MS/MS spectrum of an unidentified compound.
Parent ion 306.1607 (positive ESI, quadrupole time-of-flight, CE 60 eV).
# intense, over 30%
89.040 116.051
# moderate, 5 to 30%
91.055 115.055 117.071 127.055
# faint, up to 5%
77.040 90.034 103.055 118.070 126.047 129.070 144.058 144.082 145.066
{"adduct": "[M+H]+", "formula": "C19H19N3O", "smiles": "N#Cc1cccc(CN2CC(C(N)=O)C(c3ccccc3)C2)c1"}
